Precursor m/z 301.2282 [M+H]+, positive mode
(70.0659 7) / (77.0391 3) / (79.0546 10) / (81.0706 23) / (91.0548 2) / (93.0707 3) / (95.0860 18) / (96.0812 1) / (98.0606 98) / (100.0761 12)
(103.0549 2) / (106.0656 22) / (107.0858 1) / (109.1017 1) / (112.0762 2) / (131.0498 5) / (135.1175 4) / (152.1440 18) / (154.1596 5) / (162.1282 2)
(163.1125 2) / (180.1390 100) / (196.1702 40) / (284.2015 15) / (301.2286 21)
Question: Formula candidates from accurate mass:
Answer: C19H28N2O (+2.5 ppm), C17H33O2P (-3.0 ppm), C18H33ClO (-3.6 ppm), C14H28F4N2 (+6.9 ppm), C16H32N2OS (-8.7 ppm); 8 CHNOPSFCl formulas within 10 ppm
Question: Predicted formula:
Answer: C19H28N2O
Question: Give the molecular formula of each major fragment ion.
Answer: 196.1702 C12H22NO+, 180.1390 C11H18NO+, 98.0606 C5H8NO+
Question: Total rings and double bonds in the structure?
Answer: 7
Question: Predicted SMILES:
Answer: C1CCC(CC2CCCC2)N1C(=O)CC(N)c1ccccc1
Question: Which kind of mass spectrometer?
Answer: Bruker timsTOF Pro 2
Question: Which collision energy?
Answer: stepped 20/40/60 eV
Question: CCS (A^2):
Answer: 180.3
